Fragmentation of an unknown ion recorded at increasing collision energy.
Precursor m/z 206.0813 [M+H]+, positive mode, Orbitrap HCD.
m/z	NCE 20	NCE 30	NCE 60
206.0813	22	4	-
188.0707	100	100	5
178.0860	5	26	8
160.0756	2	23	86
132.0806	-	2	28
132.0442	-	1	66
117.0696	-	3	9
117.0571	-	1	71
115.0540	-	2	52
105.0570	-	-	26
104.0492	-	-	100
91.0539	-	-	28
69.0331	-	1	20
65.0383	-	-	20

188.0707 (C11H10NO2+) rules the low-energy spectrum, and 104.0492 (C7H6N+) rules the high-energy one.
Question: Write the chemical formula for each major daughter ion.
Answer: 188.0707 C11H10NO2+; 178.0860 C10H12NO2+; 160.0756 C10H10NO+; 132.0806 C9H10N+; 132.0442 C8H6NO+; 117.0571 C8H7N+; 115.0540 C9H7+; 105.0570 C7H7N+
Question: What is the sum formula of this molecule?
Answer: C11H11NO3
Question: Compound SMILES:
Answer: O=C(O)c1cccc(N2CCCC2=O)c1
